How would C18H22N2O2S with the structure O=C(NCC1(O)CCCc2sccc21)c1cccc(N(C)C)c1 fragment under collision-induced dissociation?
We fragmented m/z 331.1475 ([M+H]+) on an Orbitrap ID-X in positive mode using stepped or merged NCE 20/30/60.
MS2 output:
{79.054, 5},{120.080, 32},{134.060, 14},{138.091, 14},{148.076, 100},{175.087, 15},{313.137, 30},{331.147, 8}
